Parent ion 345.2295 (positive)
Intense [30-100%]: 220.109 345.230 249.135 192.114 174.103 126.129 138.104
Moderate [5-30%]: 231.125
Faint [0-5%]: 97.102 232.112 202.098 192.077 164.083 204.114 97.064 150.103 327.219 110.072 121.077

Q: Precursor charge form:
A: [M+H]+
Q: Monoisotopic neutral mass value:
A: 344.2212
Q: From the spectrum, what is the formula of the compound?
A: C19H28N4O2
Q: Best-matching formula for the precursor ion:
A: C19H29N4O2+
Q: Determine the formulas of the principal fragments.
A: 249.135 C12H17N4O2+; 220.109 C11H14N3O2+; 192.114 C10H14N3O+
Q: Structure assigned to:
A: 1-cycloheptyl-N-(3-cyclopropyl-4-methyl-1H-pyrazol-5-yl)-5-oxopyrrolidine-3-carboxamide
Q: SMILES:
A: N(C(=O)C1CC(=O)N(C2CCCCCC2)C1)c1[nH]nc(C2CC2)c1C
Q: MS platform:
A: Bruker timsTOF Pro 2
Q: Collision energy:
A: 20/40/60 eV combined
Q: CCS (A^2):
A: 191.1
